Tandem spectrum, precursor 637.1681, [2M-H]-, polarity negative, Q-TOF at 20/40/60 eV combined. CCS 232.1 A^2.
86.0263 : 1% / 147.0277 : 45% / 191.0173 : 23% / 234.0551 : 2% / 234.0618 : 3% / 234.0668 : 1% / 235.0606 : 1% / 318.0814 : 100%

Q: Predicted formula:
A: C16H17NO4S
Q: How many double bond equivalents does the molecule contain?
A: 9
Q: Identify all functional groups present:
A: carboxylic acid, amide, benzene ring, morpholine, thiophene
Q: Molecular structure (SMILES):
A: Cc1c(C(=O)N2CCOC(CC(=O)O)C2)sc2ccccc12
